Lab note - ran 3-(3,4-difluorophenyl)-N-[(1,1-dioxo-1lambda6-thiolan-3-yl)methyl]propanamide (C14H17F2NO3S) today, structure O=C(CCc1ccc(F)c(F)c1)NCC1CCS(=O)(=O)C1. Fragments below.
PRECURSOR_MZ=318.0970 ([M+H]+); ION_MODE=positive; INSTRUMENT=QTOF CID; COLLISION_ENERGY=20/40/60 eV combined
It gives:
91.055:37
101.039:165
115.036:32
121.046:91
127.036:383
133.033:229
141.052:1000
150.059:425
169.047:153
318.098:278
CCS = 167.1
